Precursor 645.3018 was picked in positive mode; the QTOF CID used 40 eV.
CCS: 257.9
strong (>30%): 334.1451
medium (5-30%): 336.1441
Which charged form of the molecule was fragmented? [2M+Na]+. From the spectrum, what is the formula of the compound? C16H25NO3S. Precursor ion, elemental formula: C32H50N2NaO6S2+. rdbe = 5.
